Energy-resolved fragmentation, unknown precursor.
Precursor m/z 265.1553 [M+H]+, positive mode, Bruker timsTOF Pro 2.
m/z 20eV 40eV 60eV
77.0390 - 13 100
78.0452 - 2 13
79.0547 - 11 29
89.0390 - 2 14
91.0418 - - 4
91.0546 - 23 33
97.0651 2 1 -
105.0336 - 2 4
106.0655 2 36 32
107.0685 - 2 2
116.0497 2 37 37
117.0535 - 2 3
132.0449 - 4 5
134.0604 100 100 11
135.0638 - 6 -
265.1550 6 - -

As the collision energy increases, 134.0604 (C8H8NO+) gives way to 77.0390 (C6H5+) as the dominant ion.
formula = C14H20N2O3
name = N-[(3-hydroxy-2-methyloxolan-3-yl)methyl]-2-(methylamino)benzamide
smiles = O1CCC(O)(CNC(=O)c2ccccc2NC)C1C
